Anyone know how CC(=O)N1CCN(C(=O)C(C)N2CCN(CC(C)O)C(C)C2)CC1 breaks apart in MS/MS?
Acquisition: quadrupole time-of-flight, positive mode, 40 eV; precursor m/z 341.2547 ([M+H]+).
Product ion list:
+++ (over 30%): 185.165, 170.142
++ (5 to 30%): 156.126, 128.107, 126.115, 125.108, 84.081
+ (up to 5%): 111.092, 100.076, 98.097, 86.097
CCS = 174.2
